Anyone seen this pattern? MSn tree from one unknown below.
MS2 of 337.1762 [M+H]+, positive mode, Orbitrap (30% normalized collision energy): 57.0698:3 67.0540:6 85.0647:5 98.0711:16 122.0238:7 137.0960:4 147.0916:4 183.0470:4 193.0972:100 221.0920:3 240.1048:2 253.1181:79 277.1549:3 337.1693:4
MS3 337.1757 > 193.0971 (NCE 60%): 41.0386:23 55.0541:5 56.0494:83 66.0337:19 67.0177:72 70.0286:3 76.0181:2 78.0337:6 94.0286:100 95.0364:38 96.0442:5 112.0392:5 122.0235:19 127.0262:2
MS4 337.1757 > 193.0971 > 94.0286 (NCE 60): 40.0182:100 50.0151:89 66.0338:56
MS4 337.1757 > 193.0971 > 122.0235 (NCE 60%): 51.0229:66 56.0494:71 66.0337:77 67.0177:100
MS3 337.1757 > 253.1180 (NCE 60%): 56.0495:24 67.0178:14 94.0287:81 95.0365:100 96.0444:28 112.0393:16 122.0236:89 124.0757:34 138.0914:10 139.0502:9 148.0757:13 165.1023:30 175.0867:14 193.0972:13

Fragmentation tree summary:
C17H25N2O5+ -(C7H12O3)-> C10H13N2O2+ -(C5H9NO)-> C5H4NO+
C17H25N2O5+ -(C7H12O3)-> C10H13N2O2+ -(C4H9N)-> C6H4NO2+
C17H25N2O5+ -(C5H8O)-> C12H17N2O4+
Question: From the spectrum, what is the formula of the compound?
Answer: C17H24N2O5
Question: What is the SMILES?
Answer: COC(=O)C(NC(=O)c1ccnc(OC2CCOCC2)c1)C(C)C
